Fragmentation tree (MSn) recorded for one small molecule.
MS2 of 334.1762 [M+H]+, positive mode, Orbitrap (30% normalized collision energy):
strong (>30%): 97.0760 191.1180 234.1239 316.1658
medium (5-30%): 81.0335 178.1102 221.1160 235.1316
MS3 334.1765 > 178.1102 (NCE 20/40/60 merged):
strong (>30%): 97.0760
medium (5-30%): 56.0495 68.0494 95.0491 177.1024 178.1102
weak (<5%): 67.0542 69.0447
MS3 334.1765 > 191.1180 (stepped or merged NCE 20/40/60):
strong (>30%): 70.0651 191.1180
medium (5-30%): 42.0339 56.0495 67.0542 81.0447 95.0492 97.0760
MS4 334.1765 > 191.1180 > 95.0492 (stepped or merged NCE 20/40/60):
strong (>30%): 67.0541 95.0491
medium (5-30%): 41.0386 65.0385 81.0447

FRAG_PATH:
C17H24N3O4+ -(C7H10NO3)-> C10H14N2O+
C17H24N3O4+ -(C6H9NO3)-> C11H15N2O+ -(C5H8N2)-> C6H7O+
Formula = C17H23N3O4
Smiles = O=C(CN1CCN(CC(O)c2ccco2)CC1)NCc1ccco1
